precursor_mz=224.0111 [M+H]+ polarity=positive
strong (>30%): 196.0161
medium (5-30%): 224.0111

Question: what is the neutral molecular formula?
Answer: C10H6ClNO3
Question: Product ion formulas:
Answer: 196.0161 C9H7ClNO2+
Question: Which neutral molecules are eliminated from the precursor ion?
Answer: CO (carbon monoxide) to 196.0161
Question: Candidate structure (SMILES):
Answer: O=C(O)c1cc(=O)c2ccc(Cl)cc2[nH]1
Question: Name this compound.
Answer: 7-Chlorokynurenic acid
Question: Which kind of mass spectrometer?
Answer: Orbitrap ID-X
Question: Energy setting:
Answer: NCE 30%
